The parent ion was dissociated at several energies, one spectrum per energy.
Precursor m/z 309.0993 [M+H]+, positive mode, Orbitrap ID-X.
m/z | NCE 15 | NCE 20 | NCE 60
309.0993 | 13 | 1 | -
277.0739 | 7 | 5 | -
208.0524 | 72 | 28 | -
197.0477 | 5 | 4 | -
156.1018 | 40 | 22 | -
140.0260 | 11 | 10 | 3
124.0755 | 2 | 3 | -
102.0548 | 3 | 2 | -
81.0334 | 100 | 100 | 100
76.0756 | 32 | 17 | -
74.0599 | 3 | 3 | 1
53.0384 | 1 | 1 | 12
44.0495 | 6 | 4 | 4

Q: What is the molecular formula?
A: C15H17ClN2O3
Q: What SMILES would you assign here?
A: Clc1ccccc1NC(=O)N(CCOC)Cc1ccoc1
